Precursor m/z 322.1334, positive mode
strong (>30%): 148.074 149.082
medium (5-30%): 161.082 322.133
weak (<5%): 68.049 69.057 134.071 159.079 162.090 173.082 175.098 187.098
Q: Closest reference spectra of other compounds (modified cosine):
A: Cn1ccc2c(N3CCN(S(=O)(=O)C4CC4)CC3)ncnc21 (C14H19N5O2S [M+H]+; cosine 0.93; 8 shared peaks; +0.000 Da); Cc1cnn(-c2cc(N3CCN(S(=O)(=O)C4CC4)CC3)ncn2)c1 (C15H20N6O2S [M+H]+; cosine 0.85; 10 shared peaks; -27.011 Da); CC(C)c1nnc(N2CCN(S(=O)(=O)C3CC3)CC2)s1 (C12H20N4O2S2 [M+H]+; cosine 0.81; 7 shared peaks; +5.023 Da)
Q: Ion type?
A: [M+H]+
Q: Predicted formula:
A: C14H19N5O2S
Q: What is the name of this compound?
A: 1-(cyclopropanesulfonyl)-4-{2-methylpyrazolo[1,5-a]pyrazin-4-yl}piperazine
Q: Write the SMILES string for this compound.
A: Cc1cc2c(N3CCN(S(=O)(=O)C4CC4)CC3)nccn2n1
Q: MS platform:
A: Orbitrap ID-X
Q: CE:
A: NCE 45
